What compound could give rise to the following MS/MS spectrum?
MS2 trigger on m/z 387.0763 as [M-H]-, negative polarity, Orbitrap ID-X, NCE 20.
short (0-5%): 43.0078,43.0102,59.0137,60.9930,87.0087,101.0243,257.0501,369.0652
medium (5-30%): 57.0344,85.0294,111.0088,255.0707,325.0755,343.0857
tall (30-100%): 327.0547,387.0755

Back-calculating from [M-H]-, 387.0763 + 1.0073 yields a neutral mass of 388.0836 Da.
Formula: C18H22Cl2O5, -2.2 ppm, RDBE 7 (one of 95 candidates at 5 ppm).
Major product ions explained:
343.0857 C17H21Cl2O3-, loss of carbon dioxide (CO2)
327.0547 C16H17Cl2O3-, loss of acetic acid (C2H4O2)
325.0755 C17H19Cl2O2-, loss of CH2O3
255.0707 C14H17Cl2-, loss of C4H4O5
111.0088 C5H3O3-, loss of C13H18Cl2O2
85.0294 C4H5O2-, loss of C14H16Cl2O3
57.0344 C3H5O-, loss of C15H16Cl2O4
The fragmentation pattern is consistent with O=C(O)CC1(O)CC(CCCCCCc2ccc(Cl)cc2Cl)OC1=O, formula C18H22Cl2O5.
